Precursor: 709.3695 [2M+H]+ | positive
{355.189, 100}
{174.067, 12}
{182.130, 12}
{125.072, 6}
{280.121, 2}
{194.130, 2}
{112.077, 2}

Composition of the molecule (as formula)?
C18H22N6O2
Proposed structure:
c1(=O)[nH]c(NCC2OCCN(C)C2c2ccnn2C)nc2ccccc12
Instrument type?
Bruker timsTOF Pro 2
Collision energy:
stepped 20/40/60 eV
CCS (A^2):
265.9
